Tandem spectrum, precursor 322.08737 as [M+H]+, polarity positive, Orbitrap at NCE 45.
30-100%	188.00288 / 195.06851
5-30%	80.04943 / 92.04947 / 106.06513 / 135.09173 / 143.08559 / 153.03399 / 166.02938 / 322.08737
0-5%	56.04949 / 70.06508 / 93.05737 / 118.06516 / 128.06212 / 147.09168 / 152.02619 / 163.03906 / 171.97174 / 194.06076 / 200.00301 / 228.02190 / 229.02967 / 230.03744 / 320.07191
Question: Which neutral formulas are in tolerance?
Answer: C16H17Cl2N3 (+0.4 ppm), C12H12FN7OS (-2.2 ppm), C8H21Cl2N5O2S (+2.5 ppm), C7H21ClN5O3PS (+3.0 ppm); 39 CHNOPSFCl formulas within 5 ppm
Question: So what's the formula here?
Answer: C16H17Cl2N3
Question: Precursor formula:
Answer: C16H18Cl2N3+
Question: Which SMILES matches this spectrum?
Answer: Clc1cccc(N2CCN(Cc3ccncc3)CC2)c1Cl
Question: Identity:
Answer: 1-(2,3-dichlorophenyl)-4-[(pyridin-4-yl)methyl]piperazine
